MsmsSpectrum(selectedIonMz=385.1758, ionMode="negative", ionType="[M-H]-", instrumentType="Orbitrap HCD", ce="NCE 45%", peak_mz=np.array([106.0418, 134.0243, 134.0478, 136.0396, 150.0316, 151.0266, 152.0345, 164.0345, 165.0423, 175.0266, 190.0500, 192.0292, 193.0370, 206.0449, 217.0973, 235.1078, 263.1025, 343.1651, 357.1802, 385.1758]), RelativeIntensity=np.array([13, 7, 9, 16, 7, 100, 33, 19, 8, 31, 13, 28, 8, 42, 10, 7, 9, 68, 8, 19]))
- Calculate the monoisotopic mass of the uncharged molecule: 386.1842
- Identify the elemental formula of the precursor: C21H25N2O5-
- Calculated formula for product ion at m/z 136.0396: C7H6NO2-
- Give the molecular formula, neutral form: C21H26N2O5
- Hydrogen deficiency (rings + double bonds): 10
- Can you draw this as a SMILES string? COc1ccc(CC(C)(C)NCC(O)c2cc(O)cc3c2OCC(=O)N3)cc1
- Name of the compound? Olodaterol
